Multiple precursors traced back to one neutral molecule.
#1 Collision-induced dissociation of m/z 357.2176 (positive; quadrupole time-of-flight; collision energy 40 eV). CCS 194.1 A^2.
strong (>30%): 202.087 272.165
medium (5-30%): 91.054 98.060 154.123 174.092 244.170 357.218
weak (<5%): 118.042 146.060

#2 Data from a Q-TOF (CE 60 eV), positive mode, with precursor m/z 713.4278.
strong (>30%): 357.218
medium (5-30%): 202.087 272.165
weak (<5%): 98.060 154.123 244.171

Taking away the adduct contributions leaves 356.2103 from 357.2176 as [M+H]+, 356.2103 from 713.4278 as [2M+H]+.
{"formula": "C21H28N2O3", "fragments": "from the [M+H]+ precursor, 272.165 C17H22NO2+; 244.170 C16H22NO+; 202.087 C12H12NO2+; 154.123 C9H16NO+; 91.054 C7H7+", "smiles": "CC1N(C(=O)c2ccc(CN3CCCC3=O)cc2)CCC12CCOCC2", "name": "1-[(4-{1-methyl-8-oxa-2-azaspiro[4.5]decane-2-carbonyl}phenyl)methyl]pyrrolidin-2-one"}
